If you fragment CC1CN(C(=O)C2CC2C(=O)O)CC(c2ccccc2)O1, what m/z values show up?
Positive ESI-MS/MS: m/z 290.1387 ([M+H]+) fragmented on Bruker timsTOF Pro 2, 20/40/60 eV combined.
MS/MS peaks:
290.1395[43%] 272.1287[27%] 178.1234[57%] 171.0655[23%] 160.1127[100%] 113.0236[31%] 105.0708[21%] 91.0549[20%]
CCS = 171.4
